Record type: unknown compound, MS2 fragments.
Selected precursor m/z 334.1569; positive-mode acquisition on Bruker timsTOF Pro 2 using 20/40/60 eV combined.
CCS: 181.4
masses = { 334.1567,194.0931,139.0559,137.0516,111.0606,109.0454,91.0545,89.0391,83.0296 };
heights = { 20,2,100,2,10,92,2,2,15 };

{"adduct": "[M+H]+", "formula": "C17H20FN3O3", "smiles": "COc1ccc(F)cc1CN1CCN(C(=O)c2cc(C)no2)CC1"}
